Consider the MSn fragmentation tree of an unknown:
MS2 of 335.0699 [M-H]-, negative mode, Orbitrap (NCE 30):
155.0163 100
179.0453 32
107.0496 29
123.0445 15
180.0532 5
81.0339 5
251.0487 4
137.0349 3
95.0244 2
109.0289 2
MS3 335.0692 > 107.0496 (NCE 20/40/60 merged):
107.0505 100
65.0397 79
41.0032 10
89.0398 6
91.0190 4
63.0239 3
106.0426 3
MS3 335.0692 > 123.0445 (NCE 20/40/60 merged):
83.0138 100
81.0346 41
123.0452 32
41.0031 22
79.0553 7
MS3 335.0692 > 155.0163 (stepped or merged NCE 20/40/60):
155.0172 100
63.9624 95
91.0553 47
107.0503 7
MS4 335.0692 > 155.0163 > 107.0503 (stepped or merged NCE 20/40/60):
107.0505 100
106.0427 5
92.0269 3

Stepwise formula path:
C15H15N2O5S- -(C8H8N2O4S)-> C7H7O-
C15H15N2O5S- -(C8H8N2O3S)-> C7H7O2-
C15H15N2O5S- -(C8H8N2O3)-> C7H7O2S- -(OS)-> C7H7O-
Formula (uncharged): C15H16N2O5S
Can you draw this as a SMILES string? CC(=O)c1c(NNS(=O)(=O)c2ccc(C)cc2)oc(C)cc1=O
